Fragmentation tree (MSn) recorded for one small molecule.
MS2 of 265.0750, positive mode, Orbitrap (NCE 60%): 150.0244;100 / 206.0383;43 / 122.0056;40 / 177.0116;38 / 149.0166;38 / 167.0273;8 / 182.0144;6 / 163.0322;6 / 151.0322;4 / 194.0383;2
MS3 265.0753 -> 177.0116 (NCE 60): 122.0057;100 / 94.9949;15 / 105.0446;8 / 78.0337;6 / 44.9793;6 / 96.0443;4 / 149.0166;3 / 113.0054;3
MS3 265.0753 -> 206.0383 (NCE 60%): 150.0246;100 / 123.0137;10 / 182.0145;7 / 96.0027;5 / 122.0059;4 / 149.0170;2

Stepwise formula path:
C11H13N4O2S+ -(C3H8N2O)-> C8H5N2OS+
C11H13N4O2S+ -(C2H5NO)-> C9H8N3OS+
What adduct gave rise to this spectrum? [M+H]+. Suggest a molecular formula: C11H12N4O2S. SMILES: N(CCC(N)=O)C(=O)c1ccc2nc(N)sc2c1.
